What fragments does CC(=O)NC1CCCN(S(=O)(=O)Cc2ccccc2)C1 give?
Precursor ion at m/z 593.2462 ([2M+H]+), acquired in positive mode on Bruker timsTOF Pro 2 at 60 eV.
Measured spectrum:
m=233.1644;h=391
m=174.1282;h=528
m=171.0922;h=521
m=126.0904;h=71
m=96.0805;h=50
m=91.0543;h=1000
CCS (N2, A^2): 237.3
